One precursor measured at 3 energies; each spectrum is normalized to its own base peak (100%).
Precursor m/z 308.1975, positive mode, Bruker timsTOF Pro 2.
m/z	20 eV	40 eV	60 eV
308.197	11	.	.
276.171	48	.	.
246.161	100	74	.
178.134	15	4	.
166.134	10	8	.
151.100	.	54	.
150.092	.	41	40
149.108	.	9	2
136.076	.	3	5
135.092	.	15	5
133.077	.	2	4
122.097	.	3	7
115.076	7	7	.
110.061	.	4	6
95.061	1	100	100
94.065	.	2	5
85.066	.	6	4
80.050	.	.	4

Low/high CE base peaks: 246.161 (C14H20N3O+) / 95.061 (C5H7N2+).
ADDUCT	[M+H]+
FRAGMENTS	276.171 C15H22N3O2+, 246.161 C14H20N3O+, 178.134 C10H16N3+, 151.100 C9H13NO+, 150.092 C9H12NO+, 135.092 C8H11N2+, 95.061 C5H7N2+
FORMULA	C16H25N3O3
SMILES	COC1(C(=O)N2CCC(Cc3cnn(C)c3)C2)CCOCC1
